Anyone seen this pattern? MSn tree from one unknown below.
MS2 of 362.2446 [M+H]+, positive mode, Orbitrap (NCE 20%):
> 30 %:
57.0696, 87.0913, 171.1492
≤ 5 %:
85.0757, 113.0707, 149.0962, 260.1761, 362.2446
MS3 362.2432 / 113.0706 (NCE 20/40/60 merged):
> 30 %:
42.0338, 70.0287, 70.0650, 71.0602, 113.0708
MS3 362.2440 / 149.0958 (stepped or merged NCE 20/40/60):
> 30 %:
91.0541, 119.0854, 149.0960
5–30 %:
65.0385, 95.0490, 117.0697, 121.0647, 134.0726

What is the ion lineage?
C20H32N3O3+, minus C15H23NO2 gives C5H9N2O+
C20H32N3O3+, minus C10H19N3O2 gives C10H13O+
1. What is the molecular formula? C20H31N3O3
2. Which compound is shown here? 4-(2,2-dimethylpropanoyl)-N-[3-(3-methoxyphenyl)propyl]piperazine-1-carboxamide
3. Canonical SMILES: COc1cccc(CCCNC(=O)N2CCN(C(=O)C(C)(C)C)CC2)c1
